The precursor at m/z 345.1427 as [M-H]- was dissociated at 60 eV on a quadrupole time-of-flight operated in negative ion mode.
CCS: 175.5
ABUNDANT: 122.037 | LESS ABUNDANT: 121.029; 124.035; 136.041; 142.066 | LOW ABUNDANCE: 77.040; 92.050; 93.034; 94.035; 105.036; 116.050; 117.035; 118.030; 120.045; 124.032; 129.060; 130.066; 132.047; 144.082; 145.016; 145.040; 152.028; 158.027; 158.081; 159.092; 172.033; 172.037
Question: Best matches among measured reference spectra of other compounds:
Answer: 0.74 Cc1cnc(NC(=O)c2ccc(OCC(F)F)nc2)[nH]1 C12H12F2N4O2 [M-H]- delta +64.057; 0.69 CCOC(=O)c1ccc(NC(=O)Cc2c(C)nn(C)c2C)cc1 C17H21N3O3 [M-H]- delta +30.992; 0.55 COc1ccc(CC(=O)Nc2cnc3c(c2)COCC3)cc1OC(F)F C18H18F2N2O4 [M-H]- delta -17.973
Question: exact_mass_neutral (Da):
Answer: 346.1493
Question: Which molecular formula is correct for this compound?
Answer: C19H20F2N2O2
Question: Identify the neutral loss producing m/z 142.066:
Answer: C9H11F2NO2
Question: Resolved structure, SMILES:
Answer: COc1cc(CNCCc2c[nH]c3ccccc23)ccc1OC(F)F
